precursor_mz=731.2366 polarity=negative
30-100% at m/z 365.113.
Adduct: [2M-H]-
Elemental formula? C20H18N2O5
What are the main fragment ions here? 365.113 C20H17N2O5-
Instrument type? Bruker timsTOF Pro 2
Collision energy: 20 eV
CCS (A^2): 256.4
